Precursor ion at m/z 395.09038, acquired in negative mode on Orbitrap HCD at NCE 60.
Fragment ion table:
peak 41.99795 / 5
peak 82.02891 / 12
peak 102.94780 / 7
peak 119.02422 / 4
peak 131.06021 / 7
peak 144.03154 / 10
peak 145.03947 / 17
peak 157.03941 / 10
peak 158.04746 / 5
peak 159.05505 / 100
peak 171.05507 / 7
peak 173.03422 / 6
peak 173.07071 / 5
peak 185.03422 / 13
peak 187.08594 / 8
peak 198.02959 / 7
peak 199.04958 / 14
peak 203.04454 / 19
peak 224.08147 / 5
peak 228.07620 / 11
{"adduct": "[M-H]-", "formula": "C20H17ClN4O3", "smiles": "O=C(Cn1c(=O)cnc2cc(C(=O)NC3CC3)ccc21)Nc1ccc(Cl)cc1"}
